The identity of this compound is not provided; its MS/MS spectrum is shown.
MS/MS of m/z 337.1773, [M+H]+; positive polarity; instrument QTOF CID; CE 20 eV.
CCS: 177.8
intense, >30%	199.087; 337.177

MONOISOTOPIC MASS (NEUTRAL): 336.1699. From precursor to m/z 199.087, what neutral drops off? C6H10N4. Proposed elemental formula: C18H20N6O. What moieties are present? amide; benzene ring; pyrrolidine; pyrazole. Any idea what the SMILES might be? Cc1cc(C)n(-c2ccc(C(=O)N3CCCC3c3nc[nH]n3)cc2)n1.
